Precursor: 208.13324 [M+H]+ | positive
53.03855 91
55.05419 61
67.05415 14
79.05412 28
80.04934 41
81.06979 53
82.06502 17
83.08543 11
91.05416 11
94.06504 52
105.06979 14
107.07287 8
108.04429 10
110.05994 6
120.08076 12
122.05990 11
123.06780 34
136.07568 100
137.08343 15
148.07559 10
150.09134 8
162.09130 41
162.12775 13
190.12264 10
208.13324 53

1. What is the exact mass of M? 207.1259
2. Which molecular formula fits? C12H17NO2
3. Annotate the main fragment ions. 136.07568 C8H10NO+, 55.05419 C4H7+, 53.03855 C4H5+
4. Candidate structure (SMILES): Cc1cc(C2CCCCC2)n(O)c(=O)c1
5. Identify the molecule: Ciclopirox
6. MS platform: Orbitrap ID-X
7. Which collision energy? NCE 45
